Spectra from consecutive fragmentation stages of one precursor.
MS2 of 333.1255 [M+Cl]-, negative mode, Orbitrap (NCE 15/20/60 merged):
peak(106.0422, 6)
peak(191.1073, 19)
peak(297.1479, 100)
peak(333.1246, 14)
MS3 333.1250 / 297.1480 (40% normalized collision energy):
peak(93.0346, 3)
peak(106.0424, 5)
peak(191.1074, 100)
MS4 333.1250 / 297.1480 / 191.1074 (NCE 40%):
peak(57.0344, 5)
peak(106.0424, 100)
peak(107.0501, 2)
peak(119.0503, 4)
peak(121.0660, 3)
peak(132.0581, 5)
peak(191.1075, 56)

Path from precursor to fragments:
C19H22ClO3-, minus ClH gives C19H21O3-, minus C7H6O gives C12H15O2-
Formula	C19H22O3
Class	Phenylpropanoids and polyketides > Diarylheptanoids > Linear diarylheptanoids
Np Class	Shikimates and Phenylpropanoids; Diarylheptanoids
Name	Acerogenin G
Smiles	O=C(CCCCc1ccc(O)cc1)CCc1ccc(O)cc1
